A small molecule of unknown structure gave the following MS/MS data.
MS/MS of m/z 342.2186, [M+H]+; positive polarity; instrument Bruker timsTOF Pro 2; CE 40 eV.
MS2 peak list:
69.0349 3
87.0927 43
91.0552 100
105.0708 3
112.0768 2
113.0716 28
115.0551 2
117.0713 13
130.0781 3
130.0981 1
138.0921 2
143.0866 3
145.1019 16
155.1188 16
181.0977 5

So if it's [M+H]+, the molecule itself is 342.2186 - 1.0073 = 341.2113 Da.
Filtering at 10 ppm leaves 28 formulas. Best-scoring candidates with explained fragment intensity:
C17H28FN3O3 -0.4 ppm, 96%
C20H27N3O2 +2.9 ppm, 99%
C13H24FN9O +7.4 ppm, 99%
Result: C20H27N3O2 (+2.9 ppm, RDBE 9). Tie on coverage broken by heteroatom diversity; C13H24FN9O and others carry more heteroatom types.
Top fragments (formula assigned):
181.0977 C9H13N2O2+, loss of C11H15N
155.1188 C8H15N2O+, loss of C12H13NO
145.1019 C11H13+, loss of C9H15N3O2
117.0713 C9H9+, loss of C11H19N3O2
113.0716 C5H9N2O+, loss of C15H19NO
91.0552 C7H7+, loss of C13H21N3O2; benzyl/tropylium
87.0927 C4H11N2+, loss of C16H17NO2
Identified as N1(C(=O)NC(Cc2ccccc2)C2CC2)CCN(C(=O)C2CC2)CC1 (molecular formula C20H27N3O2).
